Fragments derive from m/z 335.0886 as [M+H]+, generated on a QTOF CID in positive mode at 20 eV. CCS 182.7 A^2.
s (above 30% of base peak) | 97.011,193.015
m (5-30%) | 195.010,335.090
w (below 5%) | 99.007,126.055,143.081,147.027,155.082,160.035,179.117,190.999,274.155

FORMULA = C16H18N2O2S2
SMILES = O=C(NCc1ccsc1)C1(C(=O)NCc2ccsc2)CCC1
